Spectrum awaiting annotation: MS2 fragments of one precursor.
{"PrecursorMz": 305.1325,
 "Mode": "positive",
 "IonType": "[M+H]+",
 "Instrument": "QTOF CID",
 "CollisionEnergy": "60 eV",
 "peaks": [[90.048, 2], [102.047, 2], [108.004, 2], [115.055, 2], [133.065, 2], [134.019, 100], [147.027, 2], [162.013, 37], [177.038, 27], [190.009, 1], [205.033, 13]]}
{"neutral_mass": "304.1245", "fragments": "205.033 C11H9O2S+; 177.038 C10H9OS+; 162.013 C9H6OS+; 134.019 C8H6S+", "formula": "C16H20N2O2S", "rdbe": "8", "groups": "amide, methoxy, secondary amine, benzene ring, pyrrolidine, thiophene", "smiles": "COc1ccc2sc(C(=O)N(C)C3CCNC3)c(C)c2c1"}
